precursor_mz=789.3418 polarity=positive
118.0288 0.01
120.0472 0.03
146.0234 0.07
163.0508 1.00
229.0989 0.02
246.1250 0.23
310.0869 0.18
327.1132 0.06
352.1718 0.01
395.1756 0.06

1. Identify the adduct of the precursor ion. [2M+H]+
2. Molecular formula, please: C18H26N4O4S
3. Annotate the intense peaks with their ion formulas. 246.1250 C13H16N3O2+, 146.0234 C8H4NO2+
4. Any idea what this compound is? {3-[3-(cyclopentylsulfamoyl)piperidine-1-carbonyl]phenyl}urea
5. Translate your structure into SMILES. NC(=O)Nc1cccc(C(=O)N2CCCC(S(=O)(=O)NC3CCCC3)C2)c1
6. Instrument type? Bruker timsTOF Pro 2
7. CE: 60 eV
8. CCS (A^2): 256.3
